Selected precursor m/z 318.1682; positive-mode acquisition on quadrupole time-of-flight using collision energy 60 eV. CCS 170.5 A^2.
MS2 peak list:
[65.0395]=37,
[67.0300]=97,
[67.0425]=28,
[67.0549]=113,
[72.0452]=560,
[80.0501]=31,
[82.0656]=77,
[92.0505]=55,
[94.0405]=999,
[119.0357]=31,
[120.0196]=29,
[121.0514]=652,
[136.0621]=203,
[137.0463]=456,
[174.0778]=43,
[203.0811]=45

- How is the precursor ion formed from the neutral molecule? [M+H]+
- Molecular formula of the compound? C14H19N7O2
- Can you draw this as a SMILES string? CN(C)C(=O)N1CCC(c2nc(-c3nccc(N)n3)no2)CC1
- Can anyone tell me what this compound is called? 4-[3-(4-aminopyrimidin-2-yl)-1,2,4-oxadiazol-5-yl]-N,N-dimethylpiperidine-1-carboxamide
